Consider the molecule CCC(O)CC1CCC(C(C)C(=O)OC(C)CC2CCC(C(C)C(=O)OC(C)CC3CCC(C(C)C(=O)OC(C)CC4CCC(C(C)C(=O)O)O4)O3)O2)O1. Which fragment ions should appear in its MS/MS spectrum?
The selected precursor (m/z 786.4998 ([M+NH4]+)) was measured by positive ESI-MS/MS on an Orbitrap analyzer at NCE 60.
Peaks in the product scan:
55.0541 165 C4H7+
67.0540 335 C5H7+
69.0333 348 C4H5O+
69.0696 133 C5H9+
71.0489 98 C4H7O+
79.0540 162 C6H7+
81.0697 243 C6H9+
83.0489 134 C5H7O+
83.0853 250 C6H11+
91.0541 170 C7H7+
93.0697 999 C7H9+
97.0647 132 C6H9O+
97.1010 106 C7H13+
107.0854 207 C8H11+
111.0803 795 C7H11O+
121.1011 322 C9H13+
125.0596 297 C7H9O2+
125.0960 255 C8H13O+
143.0703 134 C7H11O3+
167.1068 200 C10H15O2+
